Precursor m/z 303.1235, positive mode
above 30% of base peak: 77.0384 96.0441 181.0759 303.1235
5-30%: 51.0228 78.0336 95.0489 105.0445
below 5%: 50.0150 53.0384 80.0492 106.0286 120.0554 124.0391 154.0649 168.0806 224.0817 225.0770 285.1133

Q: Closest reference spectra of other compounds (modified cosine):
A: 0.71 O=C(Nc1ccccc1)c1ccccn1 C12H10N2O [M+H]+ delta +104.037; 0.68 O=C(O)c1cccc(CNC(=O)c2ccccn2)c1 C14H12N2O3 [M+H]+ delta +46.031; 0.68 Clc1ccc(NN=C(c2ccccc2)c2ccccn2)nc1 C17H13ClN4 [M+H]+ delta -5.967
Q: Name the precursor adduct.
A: [M+H]+
Q: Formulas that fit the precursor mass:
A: C18H22S2 (-0.2 ppm), C10H15F5N4O (-1.3 ppm), C18H14N4O (-1.8 ppm); 21 CHNOPSFCl formulas within 5 ppm
Q: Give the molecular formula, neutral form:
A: C18H14N4O
Q: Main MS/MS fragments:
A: 181.0759 C12H9N2+, 78.0336 C5H4N+, 77.0384 C6H5+
Q: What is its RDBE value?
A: 14
Q: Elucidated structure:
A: O=C(NN=C(c1ccccc1)c1ccccn1)c1ccccn1
Q: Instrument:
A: Orbitrap ID-X, MSn scans merged into one pseudo-MS2
Q: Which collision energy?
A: NCE 20/30/40/60 merged
